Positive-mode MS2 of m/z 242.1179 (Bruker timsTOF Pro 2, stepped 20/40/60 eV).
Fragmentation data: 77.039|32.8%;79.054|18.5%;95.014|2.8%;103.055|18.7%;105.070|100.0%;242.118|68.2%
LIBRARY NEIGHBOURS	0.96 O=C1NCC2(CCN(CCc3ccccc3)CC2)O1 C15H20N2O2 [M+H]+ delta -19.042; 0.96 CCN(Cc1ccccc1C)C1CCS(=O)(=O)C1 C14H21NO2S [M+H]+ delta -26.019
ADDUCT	[M+H-H2O]+
FORMULA	C15H17NO3
DIAGNOSTIC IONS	77.039 = phenyl
GROUPS	amide; alcohol; benzene ring; furan
SMILES	O=C(c1ccoc1)N(CCO)CCc1ccccc1
